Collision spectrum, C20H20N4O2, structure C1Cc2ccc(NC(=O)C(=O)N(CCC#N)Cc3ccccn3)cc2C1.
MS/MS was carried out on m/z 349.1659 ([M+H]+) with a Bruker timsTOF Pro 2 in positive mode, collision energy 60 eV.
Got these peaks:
(91.0552 0.07),(92.0505 1.00)
(105.0708 0.20),(115.0552 0.19)
(117.0580 0.10),(117.0707 0.09)
(119.0612 0.03),(121.0769 0.20)
(130.0658 0.02),(132.0816 0.44)
CCS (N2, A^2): 189.1
